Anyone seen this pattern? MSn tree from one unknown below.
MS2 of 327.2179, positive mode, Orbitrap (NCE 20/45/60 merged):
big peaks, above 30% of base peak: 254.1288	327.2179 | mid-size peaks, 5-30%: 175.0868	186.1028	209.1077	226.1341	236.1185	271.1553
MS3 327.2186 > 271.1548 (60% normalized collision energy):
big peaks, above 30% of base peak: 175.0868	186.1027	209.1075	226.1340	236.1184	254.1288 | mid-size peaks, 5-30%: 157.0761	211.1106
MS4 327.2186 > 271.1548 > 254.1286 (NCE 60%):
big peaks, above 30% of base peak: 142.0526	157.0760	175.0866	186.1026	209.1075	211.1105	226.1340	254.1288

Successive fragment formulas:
C19H27N4O+ -(C4H8)-> C15H19N4O+ -(H3N)-> C15H16N3O+
1. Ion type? [M+H]+
2. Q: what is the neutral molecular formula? C19H26N4O
3. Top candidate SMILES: Cc1cc(C)c2ccc(N3CCC(C(=O)NC(C)(C)C)C3)nc2n1
